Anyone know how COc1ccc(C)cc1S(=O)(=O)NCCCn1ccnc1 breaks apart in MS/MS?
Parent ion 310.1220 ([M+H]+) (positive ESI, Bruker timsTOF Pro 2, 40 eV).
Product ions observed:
strong (>30%): 185.0272 [C8H9O3S+] 91.0554 [C7H7+] 93.0710 [C7H9+]
medium (5-30%): 137.0605 77.0398 [C6H5+] 121.0657 [C8H9O+] 109.0656 [C7H9O+]
weak (<5%): 103.0549 [C8H7+] 214.0546 [C9H12NO3S+] 69.0458 [C3H5N2+] 107.0610 [C6H7N2+] 96.0687 [C5H8N2+]
